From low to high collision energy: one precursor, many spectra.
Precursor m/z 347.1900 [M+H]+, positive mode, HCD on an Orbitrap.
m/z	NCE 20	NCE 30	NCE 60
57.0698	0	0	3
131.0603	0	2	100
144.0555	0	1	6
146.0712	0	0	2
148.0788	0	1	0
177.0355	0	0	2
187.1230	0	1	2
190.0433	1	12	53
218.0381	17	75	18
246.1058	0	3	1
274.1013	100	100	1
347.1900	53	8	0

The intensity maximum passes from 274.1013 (C14H16N3OS+) at low energy to 131.0603 (C8H7N2+) at high energy.
1. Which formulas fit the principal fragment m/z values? 274.1013 C14H16N3OS+, 218.0381 C10H8N3OS+, 190.0433 C9H8N3S+, 131.0603 C8H7N2+
2. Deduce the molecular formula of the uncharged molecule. C18H26N4OS
3. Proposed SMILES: CCCCNc1nc(SCC(=O)NC(C)CC)nc2ccccc12
